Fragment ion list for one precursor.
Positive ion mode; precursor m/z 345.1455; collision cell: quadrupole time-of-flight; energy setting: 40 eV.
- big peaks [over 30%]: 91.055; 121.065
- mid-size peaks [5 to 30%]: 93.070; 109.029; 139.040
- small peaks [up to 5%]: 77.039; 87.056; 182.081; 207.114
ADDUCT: [M+H]+
FORMULA: C18H20N2O5
SMILES: C(COc1ccc2c(c1)OCO2)NC(=O)NCc1ccccc1OC
